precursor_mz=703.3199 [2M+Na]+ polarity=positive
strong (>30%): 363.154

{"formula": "C17H20N6O2", "instrument": "Bruker timsTOF Pro 2", "collision_energy": "20 eV", "ccs": "259.6"}
